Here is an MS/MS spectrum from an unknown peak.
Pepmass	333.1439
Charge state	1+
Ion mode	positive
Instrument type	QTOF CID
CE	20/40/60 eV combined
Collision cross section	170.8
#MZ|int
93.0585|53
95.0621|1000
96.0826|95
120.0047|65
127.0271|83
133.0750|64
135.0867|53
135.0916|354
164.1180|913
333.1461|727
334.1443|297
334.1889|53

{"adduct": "[M+Na]+", "neutral_mass": "310.1542", "precursor_ion": "C16H18N6NaO+", "fragments": "164.1180 C9H14N3+, 135.0916 C8H11N2+, 133.0750 C8H9N2+, 127.0271 C6H4N2Na+, 95.0621 C5H7N2+, 93.0585 C6H7N+", "formula": "C16H18N6O", "rdbe": "11", "groups": "tertiary amine, pyridine, pyrrolidine, pyrazole", "smiles": "Cn1cc(C2CCCN2Cc2nc(-c3ccccn3)no2)cn1", "name": "2-(5-{[2-(1-methyl-1H-pyrazol-4-yl)pyrrolidin-1-yl]methyl}-1,2,4-oxadiazol-3-yl)pyridine"}
